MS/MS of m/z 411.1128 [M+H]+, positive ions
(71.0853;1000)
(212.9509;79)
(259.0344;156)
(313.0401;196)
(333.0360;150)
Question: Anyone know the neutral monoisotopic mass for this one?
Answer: 410.1052
Question: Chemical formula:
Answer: C21H24Cl2O4
Question: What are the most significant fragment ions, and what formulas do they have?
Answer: 313.0401 C15H15Cl2O3+, 212.9509 C9H3Cl2O2+, 71.0853 C5H11+
Question: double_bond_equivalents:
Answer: 9
Question: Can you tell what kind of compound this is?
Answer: Benzene and substituted derivatives / Halobenzenes
Question: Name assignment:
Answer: spirodiclofen
Question: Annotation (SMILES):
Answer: CCC(C)(C)C(=O)OC1=C(c2ccc(Cl)cc2Cl)C(=O)OC12CCCCC2
Question: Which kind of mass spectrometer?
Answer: Orbitrap ID-X
Question: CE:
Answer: NCE 15/20/60 merged
